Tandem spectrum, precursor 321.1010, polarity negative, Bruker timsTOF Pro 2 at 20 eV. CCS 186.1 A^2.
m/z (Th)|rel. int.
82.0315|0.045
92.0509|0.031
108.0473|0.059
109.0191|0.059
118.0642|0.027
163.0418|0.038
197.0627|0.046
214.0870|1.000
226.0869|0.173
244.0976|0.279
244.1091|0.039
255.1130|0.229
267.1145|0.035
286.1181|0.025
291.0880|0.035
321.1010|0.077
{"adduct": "[M-H]-", "formula": "C16H19ClN2O3", "name": "3-(5-chloro-3-methyl-1,2-oxazol-4-yl)-N-[2-hydroxy-1-(2-methylphenyl)ethyl]propanamide", "smiles": "Cc1ccccc1C(CO)NC(=O)CCc1c(C)noc1Cl"}
